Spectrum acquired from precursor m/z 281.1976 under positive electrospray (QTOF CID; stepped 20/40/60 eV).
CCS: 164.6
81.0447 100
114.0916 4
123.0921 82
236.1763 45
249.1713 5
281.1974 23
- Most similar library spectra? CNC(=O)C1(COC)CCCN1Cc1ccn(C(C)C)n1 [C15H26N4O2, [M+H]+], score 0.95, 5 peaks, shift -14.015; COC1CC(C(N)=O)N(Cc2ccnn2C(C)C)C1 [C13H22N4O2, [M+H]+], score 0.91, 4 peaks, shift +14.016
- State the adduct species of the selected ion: [M+H]+
- Monoisotopic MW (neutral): 280.1899
- Candidate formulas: C14H24N4O2 (+1.4 ppm), C11H25FN4O3 (-2.7 ppm), C13H29ClN2O2 (-5.1 ppm), C13H28O6 (+6.2 ppm); 6 CHNOPSFCl formulas within 10 ppm
- State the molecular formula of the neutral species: C14H24N4O2
- Annotated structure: COCC1(C(N)=O)CCCN1Cc1ccn(C(C)C)n1
